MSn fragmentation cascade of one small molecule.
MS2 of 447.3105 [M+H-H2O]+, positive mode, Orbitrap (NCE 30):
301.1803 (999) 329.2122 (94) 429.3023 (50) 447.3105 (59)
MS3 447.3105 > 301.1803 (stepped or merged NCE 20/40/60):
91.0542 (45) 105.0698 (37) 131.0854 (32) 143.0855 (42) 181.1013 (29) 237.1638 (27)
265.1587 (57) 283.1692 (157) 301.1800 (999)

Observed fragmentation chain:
C27H43O5+ -(C8H18O2)-> C19H25O3+
Formula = C27H44O6
Class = Lipids and lipid-like molecules > Steroids and steroid derivatives
Np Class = Terpenoids > Steroids
Name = Ponasterone A
Smiles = CC(C)CCC(O)C(C)(O)C1CCC2(O)C3=CC(=O)C4CC(O)C(O)CC4(C)C3CCC12C
Reported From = Taxus cuspidata, Taxus brevifolia and 6 more
